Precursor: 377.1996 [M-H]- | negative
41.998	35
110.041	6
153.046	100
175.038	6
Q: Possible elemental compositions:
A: C11H29ClF2N8O2 (-0.3 ppm), C19H27FN4O3 (+0.4 ppm), C11H26N10O5 (-5.0 ppm); 26 CHNOPSFCl formulas within 5 ppm
Q: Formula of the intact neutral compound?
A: C19H27FN4O3
Q: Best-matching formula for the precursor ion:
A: C19H26FN4O3-
Q: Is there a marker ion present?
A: 41.998 = cyanate
Q: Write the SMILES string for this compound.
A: NC(=O)c1ccc(F)c(NC(=O)NCC2(N3CCOCC3)CCCCC2)c1
Q: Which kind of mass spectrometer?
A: Orbitrap ID-X
Q: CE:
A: NCE 60%
